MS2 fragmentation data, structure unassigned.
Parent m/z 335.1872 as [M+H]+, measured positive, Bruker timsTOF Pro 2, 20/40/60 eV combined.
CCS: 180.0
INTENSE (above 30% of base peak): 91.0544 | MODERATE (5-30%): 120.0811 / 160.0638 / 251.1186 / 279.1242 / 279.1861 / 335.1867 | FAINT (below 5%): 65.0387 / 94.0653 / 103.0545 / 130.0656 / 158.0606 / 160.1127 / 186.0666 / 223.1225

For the [M+H]+ case the neutral comes to 335.1872 - 1.0073 = 334.1799 Da.
Tolerance 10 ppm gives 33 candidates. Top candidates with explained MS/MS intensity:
C12H24ClFN8 +0.8 ppm, 88%
C20H22N4O +1.7 ppm, 99%
C17H23FN4O2 -1.7 ppm, 86%
C10H20F2N10O +2.9 ppm, 93%
C17H26N4OS -8.4 ppm, 86%
Most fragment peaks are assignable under C20H22N4O, so it is kept (+1.7 ppm, RDBE 12).
Explaining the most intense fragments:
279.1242 C16H15N4O+, loss of butene (C4H8)
186.0666 C10H8N3O+, loss of C10H15N
158.0606 C10H8NO+, loss of C10H15N3
130.0656 C9H8N+, loss of C11H15N3O
91.0544 C7H7+, loss of C13H16N4O; benzyl/tropylium
Putative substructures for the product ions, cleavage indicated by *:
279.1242 *c1ccc(NC(=O)c2cn(Cc3ccccc3)nn2)cc1
186.0666 *C(=O)c1cn(Cc2ccccc2)nn1
91.0544 *Cc1ccccc1
This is 1-benzyl-N-(4-tert-butylphenyl)-1H-1,2,3-triazole-4-carboxamide (C20H22N4O): CC(C)(C)c1ccc(NC(=O)c2cn(Cc3ccccc3)nn2)cc1
